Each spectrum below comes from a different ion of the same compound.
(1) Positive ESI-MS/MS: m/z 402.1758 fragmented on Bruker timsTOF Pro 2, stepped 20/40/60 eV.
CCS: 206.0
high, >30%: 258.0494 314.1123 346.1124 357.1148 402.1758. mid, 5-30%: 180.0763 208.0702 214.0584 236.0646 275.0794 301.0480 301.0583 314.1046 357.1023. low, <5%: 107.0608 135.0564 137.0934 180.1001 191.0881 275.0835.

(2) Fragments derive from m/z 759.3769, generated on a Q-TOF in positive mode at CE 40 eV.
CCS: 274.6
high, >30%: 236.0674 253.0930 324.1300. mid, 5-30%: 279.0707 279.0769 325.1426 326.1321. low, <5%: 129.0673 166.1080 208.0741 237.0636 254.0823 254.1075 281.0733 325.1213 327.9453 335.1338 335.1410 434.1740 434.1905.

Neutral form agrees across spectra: 379.1866 from 402.1758 as [M+Na]+, 379.1848 from 759.3769 as [2M+H]+.
1. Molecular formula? C17H25N5O5
2. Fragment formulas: from the [2M+H]+ precursor, 324.1300 C13H18N5O5+, 253.0930 C10H13N4O4+
3. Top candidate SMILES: CCNC(=O)NC(=O)Cn1nc2c(cc1=O)CN(C(=O)OC(C)(C)C)CC2
